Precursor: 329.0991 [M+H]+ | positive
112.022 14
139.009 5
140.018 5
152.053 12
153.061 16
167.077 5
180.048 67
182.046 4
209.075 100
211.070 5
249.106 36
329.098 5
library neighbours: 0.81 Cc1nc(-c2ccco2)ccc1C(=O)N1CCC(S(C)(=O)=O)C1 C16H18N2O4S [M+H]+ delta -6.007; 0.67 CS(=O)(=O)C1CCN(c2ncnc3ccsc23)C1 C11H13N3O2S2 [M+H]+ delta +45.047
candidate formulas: C14H20N2O3S2 (+0.9 ppm), C9H21ClN6OS2 (+3.5 ppm), C25H12O (+9.2 ppm), C17H13F5O (+9.7 ppm); 75 CHNOPSFCl formulas within 10 ppm
formula: C14H20N2O3S2
rdbe: 6
smiles: Cc1nc(CC2CC2)sc1C(=O)N1CCC(S(C)(=O)=O)C1
instrument: Bruker timsTOF Pro 2
collision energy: 40 eV
ccs: 175.0
